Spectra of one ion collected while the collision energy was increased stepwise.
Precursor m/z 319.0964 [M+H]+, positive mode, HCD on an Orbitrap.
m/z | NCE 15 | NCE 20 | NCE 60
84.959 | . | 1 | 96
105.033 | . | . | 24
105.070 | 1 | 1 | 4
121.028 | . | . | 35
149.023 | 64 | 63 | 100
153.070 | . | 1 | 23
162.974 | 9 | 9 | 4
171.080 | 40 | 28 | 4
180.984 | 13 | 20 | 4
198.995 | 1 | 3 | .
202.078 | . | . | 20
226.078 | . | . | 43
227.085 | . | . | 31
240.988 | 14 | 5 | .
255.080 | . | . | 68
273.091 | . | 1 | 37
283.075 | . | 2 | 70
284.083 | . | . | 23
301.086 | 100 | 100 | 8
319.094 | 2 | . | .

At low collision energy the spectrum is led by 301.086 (C20H13O3+); at high energy, 149.023 (C8H5O3+) takes over.
fragments: 301.086 C20H13O3+; 284.083 C20H12O2+; 283.075 C20H11O2+; 273.091 C19H13O2+; 255.080 C19H11O+; 227.085 C18H11+; 226.078 C18H10+; 171.080 C12H11O+
formula: C20H14O4
name: Fendizoic acid
smiles: O=C(O)c1ccccc1C(=O)c1ccc(O)c(-c2ccccc2)c1
